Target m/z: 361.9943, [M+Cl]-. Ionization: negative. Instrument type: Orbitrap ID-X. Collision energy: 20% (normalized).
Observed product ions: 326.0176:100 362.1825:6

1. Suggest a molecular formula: C14H9N5OS2
2. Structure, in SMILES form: O=C(Nc1ccc(-c2nn3cnnc3s2)cc1)c1cccs1
